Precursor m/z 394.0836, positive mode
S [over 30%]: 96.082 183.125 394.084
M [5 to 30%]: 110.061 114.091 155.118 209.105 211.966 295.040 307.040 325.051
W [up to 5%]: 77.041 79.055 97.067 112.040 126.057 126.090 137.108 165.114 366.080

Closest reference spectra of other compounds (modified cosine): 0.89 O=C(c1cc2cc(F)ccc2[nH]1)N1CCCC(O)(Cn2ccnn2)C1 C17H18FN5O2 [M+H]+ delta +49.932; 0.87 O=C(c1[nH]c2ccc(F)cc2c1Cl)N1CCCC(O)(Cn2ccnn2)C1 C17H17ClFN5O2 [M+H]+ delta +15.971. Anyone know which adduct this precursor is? [M+H]+. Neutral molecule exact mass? 393.0759. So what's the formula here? C17H17Cl2N5O2. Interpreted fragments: 325.051 C15H15Cl2N2O2+, 307.040 C15H13Cl2N2O+, 295.040 C14H13Cl2N2O+, 211.966 C9H4Cl2NO+, 183.125 C8H15N4O+, 114.091 C6H12NO+, 110.061 C6H8NO+, 96.082 C6H10N+. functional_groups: amide; alcohol; benzene ring; indole; piperidine; aryl chloride. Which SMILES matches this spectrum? O=C(c1cc2c(Cl)c(Cl)ccc2[nH]1)N1CCCC(O)(Cn2ccnn2)C1. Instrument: Bruker timsTOF Pro 2. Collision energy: 20 eV. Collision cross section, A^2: 192.2.
